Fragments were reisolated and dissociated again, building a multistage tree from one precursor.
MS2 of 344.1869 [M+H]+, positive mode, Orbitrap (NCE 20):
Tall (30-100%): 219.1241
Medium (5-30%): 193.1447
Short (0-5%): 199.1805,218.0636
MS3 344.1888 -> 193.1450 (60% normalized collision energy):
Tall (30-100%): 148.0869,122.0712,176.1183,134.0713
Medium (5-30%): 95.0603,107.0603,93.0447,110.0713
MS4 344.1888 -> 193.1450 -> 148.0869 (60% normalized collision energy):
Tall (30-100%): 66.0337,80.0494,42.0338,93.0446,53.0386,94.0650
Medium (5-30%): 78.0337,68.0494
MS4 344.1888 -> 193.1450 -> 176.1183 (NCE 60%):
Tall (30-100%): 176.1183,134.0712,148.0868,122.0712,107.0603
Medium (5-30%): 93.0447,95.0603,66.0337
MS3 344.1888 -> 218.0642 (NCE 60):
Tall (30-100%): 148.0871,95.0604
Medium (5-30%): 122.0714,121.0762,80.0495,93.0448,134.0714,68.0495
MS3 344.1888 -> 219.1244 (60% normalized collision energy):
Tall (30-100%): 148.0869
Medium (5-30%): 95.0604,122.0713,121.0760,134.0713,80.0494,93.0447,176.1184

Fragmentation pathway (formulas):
C18H23FN5O+ -(C8H6FNO)-> C10H17N4+ -(C2H7N)-> C8H10N3+
C18H23FN5O+ -(C8H6FNO)-> C10H17N4+ -(H3N)-> C10H14N3+
C18H23FN5O+ -(C7H8FN)-> C11H15N4O+
Q: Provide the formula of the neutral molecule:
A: C18H22FN5O
Q: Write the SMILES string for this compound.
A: C1(NC(=O)NCc2cccc(F)c2)CCCN(c2ccc(C)nn2)C1
